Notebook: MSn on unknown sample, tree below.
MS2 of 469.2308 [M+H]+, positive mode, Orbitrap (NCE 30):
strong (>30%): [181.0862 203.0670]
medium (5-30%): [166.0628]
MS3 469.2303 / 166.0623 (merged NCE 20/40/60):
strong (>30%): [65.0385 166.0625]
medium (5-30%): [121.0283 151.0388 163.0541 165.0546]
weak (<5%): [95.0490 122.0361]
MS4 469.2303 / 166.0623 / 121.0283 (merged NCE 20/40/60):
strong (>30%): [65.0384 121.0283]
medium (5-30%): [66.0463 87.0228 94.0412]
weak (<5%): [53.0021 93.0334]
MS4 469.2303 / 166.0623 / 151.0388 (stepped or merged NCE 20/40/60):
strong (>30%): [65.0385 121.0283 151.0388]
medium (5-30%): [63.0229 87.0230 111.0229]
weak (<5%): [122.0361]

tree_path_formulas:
C27H31F2N2O3+, minus C18H21F2N2 gives C9H10O3+, minus C2H5O gives C7H5O2+
C27H31F2N2O3+, minus C18H21F2N2 gives C9H10O3+, minus CH3 gives C8H7O3+
Determine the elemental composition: C27H30F2N2O3
Structure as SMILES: COc1ccc(CN2CCN(C(c3ccc(F)cc3)c3ccc(F)cc3)CC2)c(OC)c1OC
Molecule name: lomerizine
